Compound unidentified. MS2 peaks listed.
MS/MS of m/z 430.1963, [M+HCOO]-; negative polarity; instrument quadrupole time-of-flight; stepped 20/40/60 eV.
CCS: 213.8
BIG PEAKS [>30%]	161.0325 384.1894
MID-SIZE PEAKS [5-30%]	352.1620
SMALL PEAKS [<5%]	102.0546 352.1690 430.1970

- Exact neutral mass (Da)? 385.1977
- Formula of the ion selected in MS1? C20H27F3N3O4-
- Annotated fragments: 384.1894 C19H25F3N3O2-, 352.1620 C18H21F3N3O-, 161.0325 C6H4F3N2-
- What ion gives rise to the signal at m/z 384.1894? C19H25F3N3O2-
- Determine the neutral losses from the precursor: CH2O2 (formic acid from the adduct) to 384.1894
- Based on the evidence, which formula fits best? C19H26F3N3O2
- Double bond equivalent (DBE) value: 7
- Substructure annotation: amide, methoxy, pyridine, piperidine, trifluoromethyl
- Structure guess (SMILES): COCCC(=O)NC1C2CCCN(c3ccc(C(F)(F)F)cn3)C2C1(C)C
